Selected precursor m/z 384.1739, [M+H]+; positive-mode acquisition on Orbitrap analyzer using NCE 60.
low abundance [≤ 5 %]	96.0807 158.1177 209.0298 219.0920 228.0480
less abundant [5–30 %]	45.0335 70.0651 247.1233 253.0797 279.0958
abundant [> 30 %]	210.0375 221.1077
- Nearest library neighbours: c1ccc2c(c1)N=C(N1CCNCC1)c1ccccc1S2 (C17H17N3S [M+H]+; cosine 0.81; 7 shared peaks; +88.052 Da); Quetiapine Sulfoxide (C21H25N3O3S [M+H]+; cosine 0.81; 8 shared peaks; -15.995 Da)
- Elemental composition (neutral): C21H25N3O2S
- Annotated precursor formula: C21H26N3O2S+
- Annotated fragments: 253.0797 C15H13N2S+, 247.1233 C17H15N2+, 221.1077 C15H13N2+, 210.0375 C13H8NS+, 70.0651 C4H8N+
- What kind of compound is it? Dibenzothiazepines
- Structure, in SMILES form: OCCOCCN1CCN(C2=Nc3ccccc3Sc3ccccc32)CC1
- Name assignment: quetiapine
